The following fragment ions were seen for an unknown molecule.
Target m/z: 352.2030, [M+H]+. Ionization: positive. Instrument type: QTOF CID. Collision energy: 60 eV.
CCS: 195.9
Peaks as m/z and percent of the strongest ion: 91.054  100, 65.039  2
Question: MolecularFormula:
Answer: C21H25N3O2
Question: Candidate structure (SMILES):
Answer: CN(CCC(=O)Nc1ccc(N2CCCC2=O)cc1)Cc1ccccc1
